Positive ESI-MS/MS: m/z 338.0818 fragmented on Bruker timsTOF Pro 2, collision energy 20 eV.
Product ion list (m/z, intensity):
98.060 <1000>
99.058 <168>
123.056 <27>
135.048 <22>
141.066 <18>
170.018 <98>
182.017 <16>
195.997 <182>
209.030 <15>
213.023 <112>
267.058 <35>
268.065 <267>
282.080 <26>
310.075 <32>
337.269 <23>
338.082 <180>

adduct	[M+H]+
formula	C14H13ClFN5O2
groups	amide, lactam, benzene ring, aryl fluoride, aryl chloride
smiles	CN1CC(NC(=O)c2cn(-c3cccc(Cl)c3F)nn2)CC1=O
name	1-(3-chloro-2-fluorophenyl)-N-(1-methyl-5-oxopyrrolidin-3-yl)-1H-1,2,3-triazole-4-carboxamide
